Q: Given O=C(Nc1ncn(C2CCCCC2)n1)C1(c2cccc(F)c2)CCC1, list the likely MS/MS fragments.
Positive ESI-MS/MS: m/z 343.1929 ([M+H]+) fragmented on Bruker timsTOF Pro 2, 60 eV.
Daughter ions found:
# m/e|RelativeIntensity
85.0509|25
109.0452|100
115.0546|24
121.0452|44
133.0452|22
135.0608|60
149.0765|49
215.0730|15
